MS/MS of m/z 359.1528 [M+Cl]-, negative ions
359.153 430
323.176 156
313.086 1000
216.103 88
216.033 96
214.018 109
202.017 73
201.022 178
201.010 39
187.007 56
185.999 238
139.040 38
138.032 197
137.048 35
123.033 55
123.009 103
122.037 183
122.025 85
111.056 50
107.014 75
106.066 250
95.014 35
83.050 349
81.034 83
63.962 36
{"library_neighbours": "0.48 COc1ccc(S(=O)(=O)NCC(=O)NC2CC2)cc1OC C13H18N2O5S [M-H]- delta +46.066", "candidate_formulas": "C20H24N2O2 (-1.2 ppm), C15H25ClN6 (+1.5 ppm), C15H27F3N2S (-4.0 ppm), C14H30Cl2N4 (-4.2 ppm); 13 CHNOPSFCl formulas within 5 ppm", "formula": "C20H24N2O2", "fragments": "323.176 C20H23N2O2-; 216.103 C13H14NO2-; 122.025 C6H4NO2-; 106.066 C7H8N-; 83.050 C5H7O-", "smiles": "Cc1cccc(NC(=O)CCCCC(=O)Nc2cccc(C)c2)c1", "instrument": "Orbitrap ID-X, MSn scans merged into one pseudo-MS2", "collision_energy": "stepped or merged NCE 15/20/40/60"}
